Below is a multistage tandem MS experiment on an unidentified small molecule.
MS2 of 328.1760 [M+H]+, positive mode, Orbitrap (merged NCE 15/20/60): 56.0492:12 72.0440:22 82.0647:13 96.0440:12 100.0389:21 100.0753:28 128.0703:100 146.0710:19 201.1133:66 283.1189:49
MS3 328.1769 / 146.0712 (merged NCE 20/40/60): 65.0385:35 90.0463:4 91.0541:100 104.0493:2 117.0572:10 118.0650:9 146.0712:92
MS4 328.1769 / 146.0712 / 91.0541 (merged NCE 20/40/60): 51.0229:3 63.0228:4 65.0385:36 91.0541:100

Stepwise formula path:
C17H22N5O2+, minus C9H14N2O2 gives C8H8N3+, minus CHN3 gives C7H7+
Which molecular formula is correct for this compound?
C17H21N5O2
What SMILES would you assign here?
CCNC(=O)CCC(=O)N1CC(n2cc(-c3ccccc3)nn2)C1
